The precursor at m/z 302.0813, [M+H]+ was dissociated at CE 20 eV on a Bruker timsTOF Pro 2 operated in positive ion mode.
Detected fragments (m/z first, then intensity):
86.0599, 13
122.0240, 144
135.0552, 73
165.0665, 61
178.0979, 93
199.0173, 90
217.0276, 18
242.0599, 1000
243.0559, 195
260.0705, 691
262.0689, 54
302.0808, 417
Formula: C11H15N3O5S
Smiles: CNS(=O)(=O)c1ccc(C(=O)NCCOC(C)=O)cn1
Name: 2-{[6-(methylsulfamoyl)pyridin-3-yl]formamido}ethyl acetate
